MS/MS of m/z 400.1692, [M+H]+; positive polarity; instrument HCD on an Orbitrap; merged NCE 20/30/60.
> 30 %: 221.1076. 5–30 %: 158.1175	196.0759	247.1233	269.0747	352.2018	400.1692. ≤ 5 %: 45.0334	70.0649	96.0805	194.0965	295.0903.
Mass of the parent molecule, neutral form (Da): 399.1617. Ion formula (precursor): C21H26N3O3S+. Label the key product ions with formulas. 352.2018 C21H26N3O2+, 269.0747 C15H13N2OS+, 247.1233 C17H15N2+, 221.1076 C15H13N2+, 158.1175 C8H16NO2+. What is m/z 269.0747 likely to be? C15H13N2OS+. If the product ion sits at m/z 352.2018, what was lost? OS. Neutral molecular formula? C21H25N3O3S. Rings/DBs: 11. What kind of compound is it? Benzothiazepines. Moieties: alcohol; tertiary amine; benzene ring; piperazine. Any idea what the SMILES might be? [O-][S+]1c2ccccc2N=C(N2CCN(CCOCCO)CC2)c2ccccc21. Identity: Quetiapine Sulfoxide.
